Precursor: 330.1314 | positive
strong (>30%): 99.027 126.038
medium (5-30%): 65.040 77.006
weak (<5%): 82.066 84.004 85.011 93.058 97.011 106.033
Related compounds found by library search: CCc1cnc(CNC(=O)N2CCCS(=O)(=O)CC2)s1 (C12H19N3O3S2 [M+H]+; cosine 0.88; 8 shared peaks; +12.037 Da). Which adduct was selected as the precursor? [M+H]+. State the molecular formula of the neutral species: C14H23N3O2S2. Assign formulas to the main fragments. 126.038 C6H8NS+, 99.027 C5H7S+, 97.011 C5H5S+, 77.006 C2H5OS+, 65.040 C5H5+. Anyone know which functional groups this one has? urea; thiazole. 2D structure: C(C)c1cnc(CNC(=O)N2CCS(=O)C(C)(C)CC2)s1. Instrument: Bruker timsTOF Pro 2. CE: 60 eV. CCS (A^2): 172.2.
